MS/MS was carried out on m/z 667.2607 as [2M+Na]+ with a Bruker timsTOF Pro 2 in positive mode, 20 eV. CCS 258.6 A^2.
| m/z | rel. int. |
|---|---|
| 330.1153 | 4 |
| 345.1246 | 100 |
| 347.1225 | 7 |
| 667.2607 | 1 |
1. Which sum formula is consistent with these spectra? C16H22N2O3S
2. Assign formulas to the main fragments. 345.1246 C16H22N2NaO3S+
